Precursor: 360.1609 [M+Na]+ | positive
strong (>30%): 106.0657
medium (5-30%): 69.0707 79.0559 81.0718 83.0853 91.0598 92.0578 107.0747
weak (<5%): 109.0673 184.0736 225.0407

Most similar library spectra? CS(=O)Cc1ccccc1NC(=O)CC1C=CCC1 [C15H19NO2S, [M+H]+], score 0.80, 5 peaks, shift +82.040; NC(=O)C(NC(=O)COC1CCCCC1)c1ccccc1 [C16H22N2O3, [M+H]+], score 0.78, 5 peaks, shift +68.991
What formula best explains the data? C18H27NO3S
What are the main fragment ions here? 106.0657 C7H8N+; 83.0853 C6H11+; 81.0718 C6H9+; 79.0559 C6H7+; 69.0707 C5H9+
Q: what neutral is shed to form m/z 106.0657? C11H19NaO3S
Identify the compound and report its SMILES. CC1CC(C(=O)Nc2ccccc2CS(C)(=O)=O)CC(C)(C)C1
Putative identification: N-[2-(methanesulfonylmethyl)phenyl]-3,3,5-trimethylcyclohexane-1-carboxamide
Which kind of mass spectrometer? Bruker timsTOF Pro 2
Which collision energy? 60 eV
CCS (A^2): 190.1
